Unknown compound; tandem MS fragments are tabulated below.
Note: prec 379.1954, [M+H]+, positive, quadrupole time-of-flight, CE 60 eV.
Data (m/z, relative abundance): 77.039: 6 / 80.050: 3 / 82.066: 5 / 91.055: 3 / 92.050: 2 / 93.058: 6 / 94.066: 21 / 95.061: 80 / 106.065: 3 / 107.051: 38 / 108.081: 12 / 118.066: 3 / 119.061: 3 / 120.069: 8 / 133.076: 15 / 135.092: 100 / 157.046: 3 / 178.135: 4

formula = C19H24F2N4O2
groups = amide; tertiary amine; benzene ring; pyrrolidine; pyrazole
smiles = Cn1cc(CC2CCN(CC(=O)NCc3ccc(OC(F)F)cc3)C2)cn1
